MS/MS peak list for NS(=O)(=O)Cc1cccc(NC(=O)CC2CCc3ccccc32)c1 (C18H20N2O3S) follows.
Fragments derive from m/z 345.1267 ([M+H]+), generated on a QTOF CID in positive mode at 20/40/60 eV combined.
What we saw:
productMz:345.1278, y:121, ion:C18H21N2O3S+
productMz:264.1389, y:759, ion:C18H18NO+
productMz:222.1295, y:50
productMz:157.0650, y:85, ion:C11H9O+
productMz:148.0761, y:45, ion:C9H10NO+
productMz:134.0605, y:76, ion:C8H8NO+
productMz:131.0858, y:656, ion:C10H11+
productMz:129.0701, y:354, ion:C10H9+
productMz:128.0621, y:110, ion:C10H8+
productMz:127.0545, y:40, ion:C10H7+
productMz:117.0701, y:303, ion:C9H9+
productMz:115.0543, y:120, ion:C9H7+
productMz:108.0810, y:1000, ion:C7H10N+
productMz:106.0653, y:112, ion:C7H8N+
productMz:93.0574, y:128, ion:C6H7N+
productMz:91.0545, y:399, ion:C7H7+
productMz:81.0702, y:69
productMz:79.0545, y:64, ion:C6H7+
productMz:77.0386, y:29, ion:C6H5+
